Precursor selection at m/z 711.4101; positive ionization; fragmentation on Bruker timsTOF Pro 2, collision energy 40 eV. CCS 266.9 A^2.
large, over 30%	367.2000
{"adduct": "[2M+Na]+", "neutral_mass": "344.2100", "formula": "C20H28N2O3", "fragments": "367.2000 C20H28N2NaO3+"}
